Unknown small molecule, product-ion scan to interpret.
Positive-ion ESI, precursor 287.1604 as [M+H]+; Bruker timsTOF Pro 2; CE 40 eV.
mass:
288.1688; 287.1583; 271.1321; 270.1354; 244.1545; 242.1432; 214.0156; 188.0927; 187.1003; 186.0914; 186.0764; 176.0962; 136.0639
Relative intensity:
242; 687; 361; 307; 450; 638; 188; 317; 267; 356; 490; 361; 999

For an [M+H]+ ion, the uncharged species has mass 287.1604 - 1.0073 = 286.1531 Da.
Formula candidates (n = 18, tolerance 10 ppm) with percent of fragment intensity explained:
C11H24F2N2O2S +1.6 ppm, 66%
C14H18N6O -3.8 ppm, 91%
C14H23FN2OS +5.6 ppm, 72%
C11H19FN6O2 -7.8 ppm, 75%
Most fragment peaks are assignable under C14H18N6O, so it is kept (-3.8 ppm, RDBE 9).
Taking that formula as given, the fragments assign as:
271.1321 C13H15N6O+, loss of CH4
244.1545 C13H18N5+, loss of isocyanic acid (CHNO)
188.0927 C9H10N5+, loss of C5H9NO
186.0764 C9H8N5+, loss of C5H11NO
136.0639 C5H6N5+, loss of C9H13NO; protonated adenine
Give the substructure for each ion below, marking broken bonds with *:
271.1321 *Cn1cnc2c(N3CCCC4C(=O)NCC43)ncnc21
244.1545 *CC1C(*)CCCN1c1ncnc2c1ncn2CC
188.0927 *CCN(*)c1ncnc2c1ncn2CC
186.0764 *CCN(*)c1ncnc2c1ncn2CC
Answer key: (4aR,7aS)-1-(9-ethyl-9H-purin-6-yl)-octahydro-1H-pyrrolo[3,4-b]pyridin-5-one (C14H18N6O); SMILES CCn1cnc2c(N3CCCC4C(=O)NCC43)ncnc21
